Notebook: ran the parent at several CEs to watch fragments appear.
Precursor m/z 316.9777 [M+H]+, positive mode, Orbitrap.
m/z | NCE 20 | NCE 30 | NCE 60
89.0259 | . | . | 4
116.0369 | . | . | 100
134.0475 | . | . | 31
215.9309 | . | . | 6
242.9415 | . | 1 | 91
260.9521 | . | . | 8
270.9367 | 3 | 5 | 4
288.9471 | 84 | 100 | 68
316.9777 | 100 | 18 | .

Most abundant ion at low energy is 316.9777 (C10H10IN2O2+); at high energy it is 116.0369 (C7H4N2+).
Formula	C10H9IN2O2
Smiles	CCOC(=O)c1cccn2c(I)cnc12
